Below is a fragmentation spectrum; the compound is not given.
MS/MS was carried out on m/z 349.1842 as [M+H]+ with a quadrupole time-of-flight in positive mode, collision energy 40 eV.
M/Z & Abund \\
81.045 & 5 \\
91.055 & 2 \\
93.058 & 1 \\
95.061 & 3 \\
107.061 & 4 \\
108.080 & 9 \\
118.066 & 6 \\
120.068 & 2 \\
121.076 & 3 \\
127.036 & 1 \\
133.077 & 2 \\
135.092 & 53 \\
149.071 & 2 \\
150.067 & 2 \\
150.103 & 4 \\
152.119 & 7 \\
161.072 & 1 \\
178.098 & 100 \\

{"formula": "C18H22F2N4O", "smiles": "CC(CNC(=O)N1CCC(c2c[nH]cn2)CC1)c1ccc(F)cc1F"}
